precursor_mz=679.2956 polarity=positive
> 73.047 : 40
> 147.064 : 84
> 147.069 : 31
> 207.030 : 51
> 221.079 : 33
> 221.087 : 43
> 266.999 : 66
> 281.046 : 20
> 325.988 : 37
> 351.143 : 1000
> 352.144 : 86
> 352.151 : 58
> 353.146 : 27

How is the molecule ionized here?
[2M+Na]+
From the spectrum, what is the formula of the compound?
C17H20N4O3
Substructures:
amide; pyridine; piperidine
Top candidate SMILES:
O=C(Nc1cnc2onc(C)c2c1)C1CCCN(C(=O)C2CC2)C1
MS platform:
Bruker timsTOF Pro 2
CE:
60 eV
Collision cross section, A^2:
242.7
